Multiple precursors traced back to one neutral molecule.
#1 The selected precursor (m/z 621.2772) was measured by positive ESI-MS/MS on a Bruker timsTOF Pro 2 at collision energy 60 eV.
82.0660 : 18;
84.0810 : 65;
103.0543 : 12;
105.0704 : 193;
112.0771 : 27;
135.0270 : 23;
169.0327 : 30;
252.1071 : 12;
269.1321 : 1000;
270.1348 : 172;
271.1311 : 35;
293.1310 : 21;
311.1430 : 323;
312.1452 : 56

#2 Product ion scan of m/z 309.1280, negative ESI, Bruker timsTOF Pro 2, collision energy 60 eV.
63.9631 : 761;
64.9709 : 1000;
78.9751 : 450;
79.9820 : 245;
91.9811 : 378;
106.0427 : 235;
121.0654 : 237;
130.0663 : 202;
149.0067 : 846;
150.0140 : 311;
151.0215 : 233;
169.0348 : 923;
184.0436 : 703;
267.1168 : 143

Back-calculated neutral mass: 310.1350 from 621.2772 as [2M+H]+, 310.1353 from 309.1280 as [M-H]-.
Q: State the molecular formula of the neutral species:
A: C15H22N2O3S
Q: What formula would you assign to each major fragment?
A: from the [2M+H]+ precursor, 269.1321 C13H21N2O2S+, 105.0704 C8H9+, 84.0810 C5H10N+
Q: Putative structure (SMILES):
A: CCc1ccccc1S(=O)(=O)NCC1CCN(C(C)=O)C1
